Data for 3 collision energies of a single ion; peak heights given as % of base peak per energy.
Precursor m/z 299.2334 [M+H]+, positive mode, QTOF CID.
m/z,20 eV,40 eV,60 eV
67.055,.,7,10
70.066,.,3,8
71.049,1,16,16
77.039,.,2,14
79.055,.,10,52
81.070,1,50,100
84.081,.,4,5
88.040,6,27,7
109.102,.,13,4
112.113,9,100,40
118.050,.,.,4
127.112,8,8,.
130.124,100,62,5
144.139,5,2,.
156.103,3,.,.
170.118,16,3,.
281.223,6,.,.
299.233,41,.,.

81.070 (C6H9+) becomes the base peak at high energy, while 130.124 (C7H16NO+) holds that role at low energy.
- Main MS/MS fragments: 170.118 C9H16NO2+, 130.124 C7H16NO+, 112.113 C7H14N+, 109.102 C8H13+, 81.070 C6H9+, 79.055 C6H7+, 71.049 C4H7O+
- Formula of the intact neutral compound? C16H30N2O3
- Propose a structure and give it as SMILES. C1CCC(O)C1CN(C)C(=O)NC(C)CCC1CCCO1
